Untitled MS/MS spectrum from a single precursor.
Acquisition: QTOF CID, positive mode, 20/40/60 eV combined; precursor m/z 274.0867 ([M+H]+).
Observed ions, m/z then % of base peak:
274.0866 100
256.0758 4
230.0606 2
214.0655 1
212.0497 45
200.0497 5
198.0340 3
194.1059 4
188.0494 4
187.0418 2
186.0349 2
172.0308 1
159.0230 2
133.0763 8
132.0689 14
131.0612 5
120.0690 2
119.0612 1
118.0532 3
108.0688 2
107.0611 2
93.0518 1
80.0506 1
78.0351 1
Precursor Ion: C10H16N3O4S+
Formula: C10H15N3O4S
Smiles: CN(c1ccc(S(N)(=O)=O)cn1)C1COCC1O
